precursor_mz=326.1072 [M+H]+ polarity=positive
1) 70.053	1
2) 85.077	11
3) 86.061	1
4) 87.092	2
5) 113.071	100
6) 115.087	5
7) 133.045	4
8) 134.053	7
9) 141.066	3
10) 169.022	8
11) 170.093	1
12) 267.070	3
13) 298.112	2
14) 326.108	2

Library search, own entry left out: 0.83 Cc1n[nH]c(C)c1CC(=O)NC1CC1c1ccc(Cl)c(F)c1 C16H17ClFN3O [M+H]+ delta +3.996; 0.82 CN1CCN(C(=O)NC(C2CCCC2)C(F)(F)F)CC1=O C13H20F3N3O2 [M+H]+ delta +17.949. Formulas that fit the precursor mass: C15H17ClFN3O2 (+1.8 ppm), C13H16FN5O2S (-2.9 ppm), C13H22ClFNO3P (-3.3 ppm), C9H18F3NO8 (+4.5 ppm), C18H13F2N3O (-8.4 ppm); 55 CHNOPSFCl formulas within 10 ppm. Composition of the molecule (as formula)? C15H17ClFN3O2. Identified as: N-[(1R,2S)-2-(4-chloro-3-fluorophenyl)cyclopropyl]-4-methyl-3-oxopiperazine-1-carboxamide. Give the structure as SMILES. CN1CCN(C(=O)NC2CC2c2ccc(Cl)c(F)c2)CC1=O. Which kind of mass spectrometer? Bruker timsTOF Pro 2. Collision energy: 20/40/60 eV combined. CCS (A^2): 183.2.
